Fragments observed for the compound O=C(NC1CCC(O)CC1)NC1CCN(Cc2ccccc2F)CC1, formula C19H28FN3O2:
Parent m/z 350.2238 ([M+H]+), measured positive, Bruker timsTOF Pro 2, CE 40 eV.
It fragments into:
abundant, >30%: m/z 109.045 [C7H6F+],192.119 [C12H15FN+]
less abundant, 5-30%: m/z 235.125 [C13H16FN2O+]
low abundance, <5%: m/z 81.071 [C6H9+],209.145 [C12H18FN2+]
Ion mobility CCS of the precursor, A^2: 187.5
